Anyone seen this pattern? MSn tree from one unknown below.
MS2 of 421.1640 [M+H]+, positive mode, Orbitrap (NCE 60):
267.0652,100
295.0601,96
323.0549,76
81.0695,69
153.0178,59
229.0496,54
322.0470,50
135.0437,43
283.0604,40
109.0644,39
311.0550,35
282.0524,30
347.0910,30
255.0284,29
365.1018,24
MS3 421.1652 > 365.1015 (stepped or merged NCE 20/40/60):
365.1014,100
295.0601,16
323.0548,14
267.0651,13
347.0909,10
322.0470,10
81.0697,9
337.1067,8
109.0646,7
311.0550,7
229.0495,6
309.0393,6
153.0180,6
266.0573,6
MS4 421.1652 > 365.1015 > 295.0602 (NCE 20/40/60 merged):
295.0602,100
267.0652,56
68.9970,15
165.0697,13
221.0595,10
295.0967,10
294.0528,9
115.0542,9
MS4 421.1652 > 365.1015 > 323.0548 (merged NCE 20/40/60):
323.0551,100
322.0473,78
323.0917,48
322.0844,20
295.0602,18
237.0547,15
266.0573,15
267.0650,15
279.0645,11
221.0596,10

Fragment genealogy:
C25H25O6+ -(C4H8)-> C21H17O6+ -(C4H6O)-> C17H11O5+
C25H25O6+ -(C4H8)-> C21H17O6+ -(C3H6)-> C18H11O6+
{"formula": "C25H24O6", "name": "Kuwanon A", "smiles": "CC(C)=CCc1c(-c2ccc(O)c3c2OC(C)(C)C=C3)oc2cc(O)cc(O)c2c1=O", "reported_from": "Morus alba, Morus lhou"}
